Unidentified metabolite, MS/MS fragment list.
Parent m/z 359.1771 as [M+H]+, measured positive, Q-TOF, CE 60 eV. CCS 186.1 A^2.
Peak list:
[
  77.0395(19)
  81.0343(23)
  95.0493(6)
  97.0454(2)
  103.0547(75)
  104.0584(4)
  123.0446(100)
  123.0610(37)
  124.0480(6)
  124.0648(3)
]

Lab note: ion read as [M+H]+, so M = 359.1771 - 1.0073 = 358.1698 Da.
10 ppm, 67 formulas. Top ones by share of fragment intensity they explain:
C20H23FN2O3 +1.5 ppm, 98%
C17H24F2N2O4 -1.6 ppm, 100%
C13H20F2N8O2 +5.8 ppm, 100%
Equal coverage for C20H23FN2O3 and C17H24F2N2O4 in the MS/MS; the formula we report is C20H23FN2O3 (+1.5 ppm, RDBE 10).
Major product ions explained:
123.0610 C8H8F+, loss of C12H16N2O3
123.0446 C7H7O2+, loss of C13H17FN2O
103.0547 C8H7+, loss of C12H17FN2O3
95.0493 C6H7O+, loss of C14H17FN2O2
Result: 1-[4-(2,5-dimethylfuran-3-carbonyl)piperazin-1-yl]-2-(2-fluorophenyl)propan-1-one | C20H23FN2O3 | Cc1cc(C(=O)N2CCN(C(=O)C(C)c3ccccc3F)CC2)c(C)o1
